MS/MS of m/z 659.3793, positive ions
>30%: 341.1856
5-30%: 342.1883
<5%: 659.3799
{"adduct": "[2M+Na]+", "formula": "C18H26N2O3", "instrument": "Bruker timsTOF Pro 2", "collision_energy": "20 eV", "ccs": "263.9"}
